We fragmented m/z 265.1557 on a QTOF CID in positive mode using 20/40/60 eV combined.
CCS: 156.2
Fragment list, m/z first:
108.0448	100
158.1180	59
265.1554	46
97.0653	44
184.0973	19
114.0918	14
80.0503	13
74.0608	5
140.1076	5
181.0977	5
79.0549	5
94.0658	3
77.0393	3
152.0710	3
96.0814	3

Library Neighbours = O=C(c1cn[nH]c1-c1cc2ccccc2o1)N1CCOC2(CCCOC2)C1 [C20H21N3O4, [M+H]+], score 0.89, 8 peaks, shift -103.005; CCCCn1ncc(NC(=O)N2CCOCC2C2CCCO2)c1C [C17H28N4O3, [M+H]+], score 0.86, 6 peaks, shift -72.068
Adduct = [M+H]+
Candidate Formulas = C7H20N8OS (+1.3 ppm), C14H20N2O3 (+3.9 ppm), C11H24N2O3S (-8.9 ppm), C9H18F2N6O (-9.8 ppm); 13 CHNOPSFCl formulas within 10 ppm
Formula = C14H20N2O3
Precursor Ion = C14H21N2O3+
Fragments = 184.0973 C9H14NO3+, 158.1180 C8H16NO2+, 140.1076 C8H14NO+, 114.0918 C6H12NO+, 108.0448 C6H6NO+, 97.0653 C6H9O+, 80.0503 C5H6N+, 74.0608 C3H8NO+
Smiles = C1COC2(CCCOC2)CN1C(=O)c1[nH]ccc1C
